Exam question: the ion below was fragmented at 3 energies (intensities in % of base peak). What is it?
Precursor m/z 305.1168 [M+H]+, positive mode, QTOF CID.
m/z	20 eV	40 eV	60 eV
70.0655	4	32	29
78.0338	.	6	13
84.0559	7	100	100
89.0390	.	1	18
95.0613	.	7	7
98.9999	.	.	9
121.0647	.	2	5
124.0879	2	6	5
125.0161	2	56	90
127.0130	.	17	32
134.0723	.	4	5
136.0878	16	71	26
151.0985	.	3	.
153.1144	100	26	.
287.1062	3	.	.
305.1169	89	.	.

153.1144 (C7H13N4+) rules the low-energy spectrum, and 84.0559 (C3H6N3+) rules the high-energy one.
Fragments: 153.1144 C7H13N4+, 136.0878 C7H10N3+, 125.0161 C7H6Cl+, 89.0390 C7H5+, 84.0559 C3H6N3+, 78.0338 C5H4N+, 70.0655 C4H8N+
Formula: C15H17ClN4O
Name: 2-(4-chlorophenyl)-1-[(2S)-2-(5-methyl-1H-1,2,4-triazol-3-yl)pyrrolidin-1-yl]ethan-1-one
Smiles: Cc1nc(C2CCCN2C(=O)Cc2ccc(Cl)cc2)n[nH]1
